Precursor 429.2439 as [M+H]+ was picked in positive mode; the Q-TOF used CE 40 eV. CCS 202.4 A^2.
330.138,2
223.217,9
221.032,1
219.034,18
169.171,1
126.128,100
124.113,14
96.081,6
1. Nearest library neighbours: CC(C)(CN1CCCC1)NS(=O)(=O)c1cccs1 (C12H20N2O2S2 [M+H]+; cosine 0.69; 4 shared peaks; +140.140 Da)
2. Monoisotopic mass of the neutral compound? 428.2358
3. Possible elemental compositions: C22H32N6OS (+1.9 ppm), C21H37ClN4OS (-2.4 ppm), C21H36N2O5S (+5.0 ppm), C13H32N8O8 (+5.4 ppm); 93 CHNOPSFCl formulas within 10 ppm
4. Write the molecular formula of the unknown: C22H32N6OS
5. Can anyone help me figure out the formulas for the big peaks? 223.217 C14H27N2+, 219.034 C9H7N4OS+, 126.128 C8H16N+, 124.113 C8H14N+, 96.081 C6H10N+
6. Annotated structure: CCN(CCC1CCN(Cc2nnc3n(C)c(=O)c4sccc4n23)CC1)CC1CC1
